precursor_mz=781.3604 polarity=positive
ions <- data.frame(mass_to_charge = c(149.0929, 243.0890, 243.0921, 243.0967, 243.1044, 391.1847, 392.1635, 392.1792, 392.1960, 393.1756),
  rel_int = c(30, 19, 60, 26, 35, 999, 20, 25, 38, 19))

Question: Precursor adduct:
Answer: [2M+H]+
Question: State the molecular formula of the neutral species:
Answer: C21H24F2N2O3
Question: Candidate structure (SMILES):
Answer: COCC(C)(NC(=O)CC(NC(C)=O)c1c(F)cccc1F)c1ccccc1
Question: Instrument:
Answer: Bruker timsTOF Pro 2
Question: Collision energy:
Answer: 20 eV
Question: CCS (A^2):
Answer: 266.3
